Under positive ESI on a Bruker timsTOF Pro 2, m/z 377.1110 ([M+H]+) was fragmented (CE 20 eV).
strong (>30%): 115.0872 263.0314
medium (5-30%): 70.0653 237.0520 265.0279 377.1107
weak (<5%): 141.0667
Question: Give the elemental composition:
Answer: C17H20N4O2S2
Question: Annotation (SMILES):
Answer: Cc1csc(Sc2ccc(NC(=O)NC3CCCNC3=O)c(C)c2)n1
